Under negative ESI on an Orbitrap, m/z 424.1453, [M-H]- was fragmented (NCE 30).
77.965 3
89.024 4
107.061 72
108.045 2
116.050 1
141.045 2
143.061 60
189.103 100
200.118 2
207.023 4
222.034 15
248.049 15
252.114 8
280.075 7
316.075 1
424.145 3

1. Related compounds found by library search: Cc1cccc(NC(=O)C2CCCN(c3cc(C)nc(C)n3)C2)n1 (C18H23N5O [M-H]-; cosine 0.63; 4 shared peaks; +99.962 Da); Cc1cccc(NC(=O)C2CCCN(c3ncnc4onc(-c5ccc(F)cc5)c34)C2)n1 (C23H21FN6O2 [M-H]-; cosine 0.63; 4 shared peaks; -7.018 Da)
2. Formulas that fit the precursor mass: C21H23N5O3S (+1.0 ppm), C14H29F2NO9S (-1.3 ppm), C16H27NO12 (-1.8 ppm), C12H24ClN9O6 (-2.9 ppm); 90 CHNOPSFCl formulas within 5 ppm
3. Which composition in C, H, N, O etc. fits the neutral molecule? C21H23N5O3S
4. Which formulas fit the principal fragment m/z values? 222.034 C9H8N3O2S-; 189.103 C11H13N2O-; 107.061 C6H7N2-
5. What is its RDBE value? 13
6. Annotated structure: Cc1ccc(NC(=O)C2CCCN(S(=O)(=O)c3cnn(-c4ccccc4)c3)C2)nc1
